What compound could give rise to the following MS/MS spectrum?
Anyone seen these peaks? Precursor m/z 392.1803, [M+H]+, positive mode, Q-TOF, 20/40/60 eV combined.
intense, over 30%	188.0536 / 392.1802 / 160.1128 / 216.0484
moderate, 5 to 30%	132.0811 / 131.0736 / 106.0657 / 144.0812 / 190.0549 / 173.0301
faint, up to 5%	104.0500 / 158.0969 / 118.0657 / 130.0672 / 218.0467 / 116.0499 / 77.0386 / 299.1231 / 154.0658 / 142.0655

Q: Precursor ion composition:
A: C23H26N3OS+
Q: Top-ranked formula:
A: C23H25N3OS
Q: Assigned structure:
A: Cc1ccc(-c2ncc(C(=O)NC3CCN(c4ccccc4)CC3)s2)c(C)c1
